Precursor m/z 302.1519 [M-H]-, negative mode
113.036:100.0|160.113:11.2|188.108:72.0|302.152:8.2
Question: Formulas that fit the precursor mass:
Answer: C13H22FN3O4 (-0.9 ppm), C8H23ClFN7O2 (+2.0 ppm), C16H21N3O3 (+2.9 ppm), C15H26ClNO3 (-3.1 ppm), C12H25F3NO2P (+5.5 ppm); 21 CHNOPSFCl formulas within 10 ppm
Question: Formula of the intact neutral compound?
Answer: C16H21N3O3
Question: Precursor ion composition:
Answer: C16H20N3O3-
Question: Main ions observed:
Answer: 188.108 C12H14NO-; 160.113 C11H14N-; 113.036 C4H5N2O2-
Question: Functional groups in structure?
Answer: amide; lactam; benzene ring
Question: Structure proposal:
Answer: CNC(=O)CNC(=O)C1CCN(c2ccc(C)c(C)c2)C1=O
Question: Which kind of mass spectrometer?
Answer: Bruker timsTOF Pro 2
Question: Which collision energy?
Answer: 20 eV
Question: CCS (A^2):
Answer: 193.1
